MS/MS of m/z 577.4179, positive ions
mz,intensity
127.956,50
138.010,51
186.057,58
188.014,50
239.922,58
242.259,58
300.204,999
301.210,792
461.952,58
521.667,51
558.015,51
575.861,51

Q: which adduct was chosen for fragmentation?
[2M+Na]+
Molecule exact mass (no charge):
277.2154
What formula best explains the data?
C16H27N3O
Can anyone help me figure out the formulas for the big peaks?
300.204 C16H27N3NaO+
Putative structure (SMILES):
CC(CCc1cccn1C)NC(=O)N(C)C(C)C1CC1
Instrument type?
Bruker timsTOF Pro 2
Collision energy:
20/40/60 eV combined
